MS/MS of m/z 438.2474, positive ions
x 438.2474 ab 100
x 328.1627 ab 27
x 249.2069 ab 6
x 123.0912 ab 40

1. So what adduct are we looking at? [M+H]+
2. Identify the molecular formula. C22H30F3N5O
3. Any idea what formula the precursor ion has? C22H31F3N5O+
4. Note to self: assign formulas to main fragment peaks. 328.1627 C16H21F3N3O+; 249.2069 C14H25N4+; 123.0912 C7H11N2+
5. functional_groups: amide, tertiary amine, benzene ring, imidazole, trifluoromethyl
6. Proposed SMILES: c1(C(F)(F)F)ccccc1NC(=O)C(C)N1CCCN(Cc2nccn2C(C)C)CC1
7. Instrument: Orbitrap ID-X
8. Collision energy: NCE 20
